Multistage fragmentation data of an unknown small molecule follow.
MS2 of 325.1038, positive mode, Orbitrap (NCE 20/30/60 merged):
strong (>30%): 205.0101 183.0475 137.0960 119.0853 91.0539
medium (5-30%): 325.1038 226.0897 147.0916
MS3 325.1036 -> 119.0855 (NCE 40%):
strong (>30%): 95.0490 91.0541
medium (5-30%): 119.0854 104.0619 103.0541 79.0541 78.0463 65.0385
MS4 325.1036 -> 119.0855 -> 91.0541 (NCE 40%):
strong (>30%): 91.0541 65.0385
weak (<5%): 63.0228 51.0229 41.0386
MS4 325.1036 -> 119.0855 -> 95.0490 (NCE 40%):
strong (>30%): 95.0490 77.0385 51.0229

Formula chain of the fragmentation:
C15H21N2O2S2+ -(C6H10N2O2S2)-> C9H11+ -(C2H4)-> C7H7+
Adduct: [M+H]+
Formula: C15H20N2O2S2
Smiles: Cc1cc(C)c(S(=O)(=O)N(C)CCc2nccs2)c(C)c1
